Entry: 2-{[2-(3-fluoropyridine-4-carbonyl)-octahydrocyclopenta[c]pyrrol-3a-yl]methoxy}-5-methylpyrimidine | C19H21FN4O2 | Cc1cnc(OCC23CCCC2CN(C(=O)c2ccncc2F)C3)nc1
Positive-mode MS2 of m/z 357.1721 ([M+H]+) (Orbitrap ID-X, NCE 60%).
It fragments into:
strong (>30%): 111.0550 [C5H7N2O+] 124.0191 [C6H3FNO+]
medium (5-30%): 96.0241 [C5H3FN+] 107.0853 [C8H11+] 98.0398 [C5H5FN+] 79.0540 [C6H7+]
weak (<5%): 247.1243 [C14H16FN2O+]
